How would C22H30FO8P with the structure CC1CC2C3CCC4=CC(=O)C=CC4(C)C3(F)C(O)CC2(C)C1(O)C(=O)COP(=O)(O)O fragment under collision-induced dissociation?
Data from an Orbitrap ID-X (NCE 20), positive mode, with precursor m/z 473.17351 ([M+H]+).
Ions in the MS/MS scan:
(435.15627 0.29)
(355.18983 0.45)
(337.17961 1.00)
(319.16920 0.92)
(309.18486 0.89)
(307.16900 0.29)
(301.15869 0.40)
(295.16940 0.26)
(291.17430 0.64)
(277.15869 0.41)
(237.12731 0.91)
(235.11166 0.28)
(227.14307 0.42)
(187.07539 0.46)
(185.09612 0.30)
(171.08046 0.29)
(161.09604 0.45)
(149.09616 0.27)
(147.08038 0.79)
(137.09596 0.27)
